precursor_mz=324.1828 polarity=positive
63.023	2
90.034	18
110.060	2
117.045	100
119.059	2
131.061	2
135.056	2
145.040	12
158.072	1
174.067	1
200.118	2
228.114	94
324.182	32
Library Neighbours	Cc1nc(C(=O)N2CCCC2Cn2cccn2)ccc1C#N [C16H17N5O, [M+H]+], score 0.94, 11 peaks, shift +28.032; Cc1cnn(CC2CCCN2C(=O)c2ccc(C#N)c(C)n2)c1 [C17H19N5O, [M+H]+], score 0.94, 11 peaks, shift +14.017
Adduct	[M+H]+
Candidate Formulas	C15H30FNOS2 (+0.7 ppm), C10H23ClFN9 (+1.9 ppm), C16H26N3O2P (-2.3 ppm), C18H21N5O (+2.8 ppm); 21 CHNOPSFCl formulas within 10 ppm
Formula	C18H21N5O
Fragments	228.114 C13H14N3O+; 117.045 C7H5N2+; 90.034 C6H4N+
Groups	amide, nitrile, pyridine, pyrrolidine, pyrazole
Smiles	c1(C)cc(C)n(CC2CCCN2C(=O)c2ccc(C#N)c(C)n2)n1
Instrument	Bruker timsTOF Pro 2
Collision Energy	stepped 20/40/60 eV
Ccs	182.7
